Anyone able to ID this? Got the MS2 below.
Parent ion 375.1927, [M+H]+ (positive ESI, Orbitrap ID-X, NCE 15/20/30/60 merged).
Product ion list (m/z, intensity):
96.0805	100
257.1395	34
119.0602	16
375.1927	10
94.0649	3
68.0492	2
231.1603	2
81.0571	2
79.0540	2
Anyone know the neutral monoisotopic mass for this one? 374.1855
Best-matching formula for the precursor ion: C21H23N6O+
Assigned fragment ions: 257.1395 C14H17N4O+; 119.0602 C7H7N2+; 96.0805 C6H10N+
Peak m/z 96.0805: C6H10N+
What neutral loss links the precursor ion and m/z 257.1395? C7H6N2
Best-fit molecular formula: C21H22N6O
What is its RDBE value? 14
To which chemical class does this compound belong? Benzenoids > Benzene and substituted derivatives > N-phenylureas
Substructures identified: tertiary amine; nitrile; urea; benzene ring; piperidine; imidazole
Q: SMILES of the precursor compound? CN1CCC(NC(=O)Nc2ccc(C#N)cc2)CC1c1nc2ccccc2[nH]1
Which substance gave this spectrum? Glasdegib
